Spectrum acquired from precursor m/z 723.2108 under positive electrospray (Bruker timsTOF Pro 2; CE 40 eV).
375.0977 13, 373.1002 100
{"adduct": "[2M+Na]+", "neutral_mass": "350.1100", "formula": "C17H19FN2O3S", "rdbe": "9"}
